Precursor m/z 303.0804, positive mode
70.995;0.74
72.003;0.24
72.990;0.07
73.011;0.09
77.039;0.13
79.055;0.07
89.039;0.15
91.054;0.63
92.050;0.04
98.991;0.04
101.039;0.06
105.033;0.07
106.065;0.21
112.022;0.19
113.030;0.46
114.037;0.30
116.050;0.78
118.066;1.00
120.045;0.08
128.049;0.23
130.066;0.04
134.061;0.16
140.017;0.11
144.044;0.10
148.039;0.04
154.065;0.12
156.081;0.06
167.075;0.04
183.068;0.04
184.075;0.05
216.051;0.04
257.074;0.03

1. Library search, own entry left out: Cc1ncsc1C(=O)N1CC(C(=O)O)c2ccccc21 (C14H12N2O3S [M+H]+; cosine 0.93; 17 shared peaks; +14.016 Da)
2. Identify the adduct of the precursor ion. [M+H]+
3. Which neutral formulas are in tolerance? C15H14N2O3S (+2.0 ppm), C10H9F3N6O2 (-2.6 ppm), C20H11FO2 (-3.9 ppm), C14H19ClO3S (-4.0 ppm), C15H11FN2O4 (+9.4 ppm); 59 CHNOPSFCl formulas within 10 ppm
4. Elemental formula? C15H14N2O3S
5. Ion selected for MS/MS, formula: C15H15N2O3S+
6. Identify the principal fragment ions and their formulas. 128.049 C9H6N+; 118.066 C8H8N+; 116.050 C8H6N+; 114.037 C5H8NS+; 113.030 C5H7NS+; 112.022 C5H6NS+; 106.065 C7H8N+; 91.054 C7H7+
7. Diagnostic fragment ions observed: 91.054 = benzyl/tropylium; 77.039 = phenyl
8. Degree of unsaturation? 10
9. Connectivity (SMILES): Cc1nc(C)c(C(=O)N2CC(C(=O)O)c3ccccc32)s1
10. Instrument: Bruker timsTOF Pro 2
11. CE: 60 eV
12. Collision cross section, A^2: 167.7
